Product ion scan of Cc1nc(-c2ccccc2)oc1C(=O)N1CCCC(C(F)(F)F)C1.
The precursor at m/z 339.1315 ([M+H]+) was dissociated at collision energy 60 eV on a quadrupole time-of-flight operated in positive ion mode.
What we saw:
pk 160.077 7, pk 152.069 16 = C6H9F3N+, pk 130.066 20, pk 124.038 9 = C4H5F3N+, pk 117.053 12, pk 116.050 7, pk 115.055 7, pk 105.034 100, pk 104.050 68, pk 103.055 16, pk 97.046 21, pk 77.039 80
